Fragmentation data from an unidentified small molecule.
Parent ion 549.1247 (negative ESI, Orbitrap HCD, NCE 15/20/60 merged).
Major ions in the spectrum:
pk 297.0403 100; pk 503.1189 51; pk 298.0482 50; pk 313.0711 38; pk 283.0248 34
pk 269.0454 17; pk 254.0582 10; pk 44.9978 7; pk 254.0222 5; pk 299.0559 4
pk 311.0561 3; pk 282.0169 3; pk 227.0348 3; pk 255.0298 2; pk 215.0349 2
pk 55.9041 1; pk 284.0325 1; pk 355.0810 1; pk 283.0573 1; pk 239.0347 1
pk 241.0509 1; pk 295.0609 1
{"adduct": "[M+HCOO]-", "neutral_losses": "CH2O2 (formic acid from the adduct) to 503.1189", "formula": "C24H24O12", "name": "Comanthosid A", "smiles": "COC(=O)C1OC(Oc2cc3oc(-c4ccc(OC)cc4)cc(=O)c3c(O)c2OC)C(O)C(O)C1O"}
